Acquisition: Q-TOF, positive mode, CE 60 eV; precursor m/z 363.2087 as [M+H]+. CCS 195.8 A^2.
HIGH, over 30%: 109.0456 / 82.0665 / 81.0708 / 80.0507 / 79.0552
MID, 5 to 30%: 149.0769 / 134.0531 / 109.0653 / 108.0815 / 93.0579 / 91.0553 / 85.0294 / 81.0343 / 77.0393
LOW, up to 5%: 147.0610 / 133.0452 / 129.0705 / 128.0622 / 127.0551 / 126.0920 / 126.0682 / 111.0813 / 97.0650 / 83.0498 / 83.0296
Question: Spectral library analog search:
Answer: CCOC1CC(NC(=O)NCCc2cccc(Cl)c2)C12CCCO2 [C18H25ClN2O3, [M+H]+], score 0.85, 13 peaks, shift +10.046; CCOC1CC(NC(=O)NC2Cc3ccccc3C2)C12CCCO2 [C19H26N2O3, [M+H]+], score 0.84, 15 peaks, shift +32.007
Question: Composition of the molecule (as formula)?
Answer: C20H27FN2O3
Question: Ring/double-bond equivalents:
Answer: 8
Question: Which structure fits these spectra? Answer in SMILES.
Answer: CCOC1CC(NC(=O)NC2CC(c3cccc(F)c3)C2)C12CCCO2
